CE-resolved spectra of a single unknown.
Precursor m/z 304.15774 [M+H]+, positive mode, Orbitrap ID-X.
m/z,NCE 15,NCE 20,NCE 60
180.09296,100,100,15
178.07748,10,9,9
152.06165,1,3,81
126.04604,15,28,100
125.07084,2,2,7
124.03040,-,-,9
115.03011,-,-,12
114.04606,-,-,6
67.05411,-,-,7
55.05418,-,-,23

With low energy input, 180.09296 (C9H11FN3+) is the prominent product ion; with high energy input, 126.04604 (C5H5FN3+) is.
Formula: C15H18FN5O
Smiles: CCc1cnc(OC2CCN(c3ncc(F)cn3)CC2)nc1
